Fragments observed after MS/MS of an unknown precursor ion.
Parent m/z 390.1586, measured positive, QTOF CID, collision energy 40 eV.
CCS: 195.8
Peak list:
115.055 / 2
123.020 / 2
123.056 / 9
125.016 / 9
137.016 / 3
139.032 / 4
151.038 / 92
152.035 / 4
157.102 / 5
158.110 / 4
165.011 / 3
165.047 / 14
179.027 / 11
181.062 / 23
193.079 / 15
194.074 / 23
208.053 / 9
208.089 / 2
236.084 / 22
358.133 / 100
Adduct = [M+H]+
Formula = C20H24ClN3O3
Smiles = COCCn1nc(C(=O)N2CCC(C)(c3ccc(Cl)cc3)CC2)ccc1=O
